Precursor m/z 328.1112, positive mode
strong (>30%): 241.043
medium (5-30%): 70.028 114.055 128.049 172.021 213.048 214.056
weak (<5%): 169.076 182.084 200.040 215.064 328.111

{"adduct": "[M+H]+", "formula": "C17H17N3O2S", "fragments": "241.043 C13H9N2OS+; 213.048 C12H9N2S+; 70.028 C3H4NO+", "rdbe": "11", "smiles": "Cc1nn(-c2ccccc2)c2sc(C(=O)N3CCOCC3)cc12", "instrument": "Orbitrap ID-X", "collision_energy": "NCE 45%"}
